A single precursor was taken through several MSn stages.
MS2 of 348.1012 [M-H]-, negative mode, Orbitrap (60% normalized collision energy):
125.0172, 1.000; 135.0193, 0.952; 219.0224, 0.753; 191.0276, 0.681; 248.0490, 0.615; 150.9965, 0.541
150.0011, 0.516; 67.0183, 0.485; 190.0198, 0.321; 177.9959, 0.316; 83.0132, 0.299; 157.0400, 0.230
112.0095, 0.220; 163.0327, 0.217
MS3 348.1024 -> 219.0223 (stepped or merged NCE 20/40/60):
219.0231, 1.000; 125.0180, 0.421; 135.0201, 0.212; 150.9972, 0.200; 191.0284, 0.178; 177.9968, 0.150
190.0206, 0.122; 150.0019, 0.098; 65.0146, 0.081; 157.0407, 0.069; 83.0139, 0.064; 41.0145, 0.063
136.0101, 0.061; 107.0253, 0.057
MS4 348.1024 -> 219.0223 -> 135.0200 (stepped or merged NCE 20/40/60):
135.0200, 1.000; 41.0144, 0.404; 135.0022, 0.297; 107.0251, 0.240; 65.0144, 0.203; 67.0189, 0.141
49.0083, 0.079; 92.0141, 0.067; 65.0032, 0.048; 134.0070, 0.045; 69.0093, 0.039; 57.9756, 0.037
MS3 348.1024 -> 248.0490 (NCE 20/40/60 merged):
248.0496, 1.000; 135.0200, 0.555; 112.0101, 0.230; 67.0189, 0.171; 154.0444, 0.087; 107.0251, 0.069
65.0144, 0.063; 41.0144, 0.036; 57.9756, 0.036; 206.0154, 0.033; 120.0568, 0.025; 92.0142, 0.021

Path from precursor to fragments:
C16H18N3O4S- -(C6H11NO2)-> C10H7N2O2S-
C16H18N3O4S- -(C5H8O2)-> C11H10N3O2S-
Formula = C16H19N3O4S
Smiles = CC(C)(C)OC(=O)N1CCc2nc(NC(=O)c3ccoc3)sc2C1
